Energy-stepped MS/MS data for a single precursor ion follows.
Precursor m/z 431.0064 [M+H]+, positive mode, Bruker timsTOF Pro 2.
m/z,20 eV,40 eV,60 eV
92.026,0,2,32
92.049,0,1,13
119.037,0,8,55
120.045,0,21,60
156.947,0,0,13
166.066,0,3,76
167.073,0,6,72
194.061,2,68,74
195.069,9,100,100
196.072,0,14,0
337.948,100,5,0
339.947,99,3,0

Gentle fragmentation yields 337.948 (C13H9BrNO3S+) as the main ion, while stronger fragmentation makes 195.069 (C13H9NO+) the main ion.
{"fragments": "337.948 C13H9BrNO3S+; 195.069 C13H9NO+; 194.061 C13H8NO+; 166.066 C12H8N+; 120.045 C7H6NO+; 119.037 C7H5NO+; 92.049 C6H6N+", "formula": "C19H15BrN2O3S", "smiles": "O=C(Nc1ccccc1)c1ccccc1NS(=O)(=O)c1ccccc1Br", "name": "2-(2-bromobenzenesulfonamido)-N-phenylbenzamide"}
